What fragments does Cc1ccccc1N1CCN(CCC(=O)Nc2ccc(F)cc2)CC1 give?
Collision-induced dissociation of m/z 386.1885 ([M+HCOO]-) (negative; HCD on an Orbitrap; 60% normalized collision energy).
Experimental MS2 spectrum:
m/z (Th)	Relative intensity	annotation
44.9977	100
110.0406	25	C6H5FN-
164.0507	57
